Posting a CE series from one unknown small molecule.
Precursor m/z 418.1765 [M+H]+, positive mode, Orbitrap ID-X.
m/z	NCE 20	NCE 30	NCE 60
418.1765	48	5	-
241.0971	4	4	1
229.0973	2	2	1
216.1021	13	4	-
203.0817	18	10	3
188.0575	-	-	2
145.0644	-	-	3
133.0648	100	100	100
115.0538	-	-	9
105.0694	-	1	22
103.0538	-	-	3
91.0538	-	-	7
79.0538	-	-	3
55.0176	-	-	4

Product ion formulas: 216.1021 C13H14NO2+, 203.0817 C11H11N2O2+, 133.0648 C9H9O+, 105.0694 C8H9+
Top-ranked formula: C24H23N3O4
Please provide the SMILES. COc1ccccc1-c1ccc(=O)n(C2CN(C(=O)C3OCCc4ccccc43)C2)n1
